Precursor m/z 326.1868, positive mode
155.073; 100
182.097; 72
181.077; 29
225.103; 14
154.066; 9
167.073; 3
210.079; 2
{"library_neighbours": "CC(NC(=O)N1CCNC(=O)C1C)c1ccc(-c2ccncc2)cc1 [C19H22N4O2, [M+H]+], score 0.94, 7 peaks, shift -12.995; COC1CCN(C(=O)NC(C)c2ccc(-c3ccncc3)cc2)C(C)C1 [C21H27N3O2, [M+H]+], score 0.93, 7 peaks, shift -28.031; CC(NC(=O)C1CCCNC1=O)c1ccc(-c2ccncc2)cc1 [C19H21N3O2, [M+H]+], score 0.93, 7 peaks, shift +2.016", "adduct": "[M+H]+", "candidate_formulas": "C14H26F3N3S (-1.3 ppm), C19H23N3O2 (+1.5 ppm), C11H27N5O4S (+3.5 ppm), C14H23F4N3O (+5.5 ppm), C14H29FNO4P (-7.1 ppm); 27 CHNOPSFCl formulas within 10 ppm", "formula": "C19H23N3O2", "fragments": "182.097 C13H12N+; 181.077 C12H9N2+; 155.073 C11H9N+", "smiles": "CC(NC(=O)N(CCO)C1CC1)c1ccc(-c2ccncc2)cc1", "instrument": "Bruker timsTOF Pro 2", "collision_energy": "60 eV", "ccs": "187.7"}
